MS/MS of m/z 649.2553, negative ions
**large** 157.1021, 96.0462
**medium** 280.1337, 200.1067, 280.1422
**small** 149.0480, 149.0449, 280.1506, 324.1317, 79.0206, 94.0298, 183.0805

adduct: [2M-H]-
formula: C19H19NO4
name: 5-[({3',4'-dihydro-2'H-spiro[cyclopropane-1,1'-naphthalen]-3-yl}formamido)methyl]furan-2-carboxylic acid
smiles: O=C(O)c1ccc(CNC(=O)C2CC23CCCc2ccccc23)o1
instrument: Bruker timsTOF Pro 2
collision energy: 60 eV
ccs: 236.0
